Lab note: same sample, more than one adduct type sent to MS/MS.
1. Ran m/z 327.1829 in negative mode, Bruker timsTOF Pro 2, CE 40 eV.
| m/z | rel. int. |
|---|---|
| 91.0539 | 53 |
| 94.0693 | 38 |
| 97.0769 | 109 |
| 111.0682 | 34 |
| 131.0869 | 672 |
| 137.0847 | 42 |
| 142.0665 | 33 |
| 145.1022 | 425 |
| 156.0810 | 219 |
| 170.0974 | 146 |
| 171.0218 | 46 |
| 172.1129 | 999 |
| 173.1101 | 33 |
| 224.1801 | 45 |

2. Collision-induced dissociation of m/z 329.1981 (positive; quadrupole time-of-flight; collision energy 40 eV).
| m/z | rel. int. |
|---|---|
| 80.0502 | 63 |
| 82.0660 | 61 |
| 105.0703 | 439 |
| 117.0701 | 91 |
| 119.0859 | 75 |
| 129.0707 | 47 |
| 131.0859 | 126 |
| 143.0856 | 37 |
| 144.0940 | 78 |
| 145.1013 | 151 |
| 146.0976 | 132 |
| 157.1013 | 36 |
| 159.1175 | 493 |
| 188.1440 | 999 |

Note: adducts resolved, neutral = 328.1902 from 327.1829 as [M-H]-; 328.1908 from 329.1981 as [M+H]+.
{"formula": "C18H24N4O2", "fragments": "from the [M-H]- precursor, 172.1129 C12H14N-; 170.0974 C12H12N-; 156.0810 C11H10N-; 145.1022 C11H13-; 131.0869 C10H11-", "smiles": "Cc1ccccc1C1CC(C)N(CCc2cn(CC(=O)O)nn2)C1"}
